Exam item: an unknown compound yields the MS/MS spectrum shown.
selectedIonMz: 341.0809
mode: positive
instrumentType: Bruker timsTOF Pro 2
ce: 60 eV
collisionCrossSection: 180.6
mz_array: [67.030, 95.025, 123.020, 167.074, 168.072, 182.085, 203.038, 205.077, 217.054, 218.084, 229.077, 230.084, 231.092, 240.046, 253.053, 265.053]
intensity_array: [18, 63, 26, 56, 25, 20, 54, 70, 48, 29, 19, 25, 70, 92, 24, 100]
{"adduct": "[M+H]+", "neutral_mass": "340.0727", "formula": "C17H13ClN4O2", "smiles": "O=C(Nc1ccc(Cl)cc1Nc1ccccc1)c1ccc(=O)[nH]n1", "name": "N-[4-chloro-2-(phenylamino)phenyl]-6-oxo-1,6-dihydropyridazine-3-carboxamide"}
